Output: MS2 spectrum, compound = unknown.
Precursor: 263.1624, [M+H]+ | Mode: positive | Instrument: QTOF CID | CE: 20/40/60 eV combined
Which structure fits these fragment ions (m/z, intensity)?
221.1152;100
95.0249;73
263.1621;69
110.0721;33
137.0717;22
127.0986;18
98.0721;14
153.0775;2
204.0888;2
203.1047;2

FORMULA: C12H18N6O
SMILES: n1nc(C)n(C)c1CNC(=O)c1ccnn1C(C)C
